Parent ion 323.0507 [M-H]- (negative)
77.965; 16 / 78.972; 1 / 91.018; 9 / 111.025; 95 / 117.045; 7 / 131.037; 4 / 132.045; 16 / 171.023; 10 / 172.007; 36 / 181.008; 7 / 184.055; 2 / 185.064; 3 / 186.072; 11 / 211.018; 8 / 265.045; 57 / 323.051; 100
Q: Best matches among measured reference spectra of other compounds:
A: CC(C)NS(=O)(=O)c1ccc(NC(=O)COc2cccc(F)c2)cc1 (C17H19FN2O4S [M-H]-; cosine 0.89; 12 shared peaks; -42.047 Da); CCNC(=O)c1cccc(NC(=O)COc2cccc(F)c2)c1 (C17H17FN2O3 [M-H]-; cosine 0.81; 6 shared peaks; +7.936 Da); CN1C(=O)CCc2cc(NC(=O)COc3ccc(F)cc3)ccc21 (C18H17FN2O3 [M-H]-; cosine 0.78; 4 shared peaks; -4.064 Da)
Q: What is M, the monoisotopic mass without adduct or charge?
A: 324.0580
Q: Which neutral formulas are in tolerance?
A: C14H13FN2O4S (-0.1 ppm), C11H18Cl2N4OS (+0.4 ppm), C12H15F3N2OS2 (+0.6 ppm), C22H12OS (-9.0 ppm); 94 CHNOPSFCl formulas within 10 ppm
Q: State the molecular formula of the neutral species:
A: C14H13FN2O4S
Q: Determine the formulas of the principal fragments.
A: 211.018 C8H7N2O3S-, 181.008 C7H5N2O2S-, 171.023 C6H7N2O2S-, 132.045 C8H6NO-, 91.018 C6H3O-, 77.965 NO2S-
Q: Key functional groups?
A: amide; sulfonamide; benzene ring; aryl fluoride
Q: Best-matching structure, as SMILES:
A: NS(=O)(=O)c1ccc(NC(=O)COc2ccc(F)cc2)cc1
Q: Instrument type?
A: Bruker timsTOF Pro 2
Q: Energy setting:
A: stepped 20/40/60 eV
Q: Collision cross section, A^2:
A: 175.9
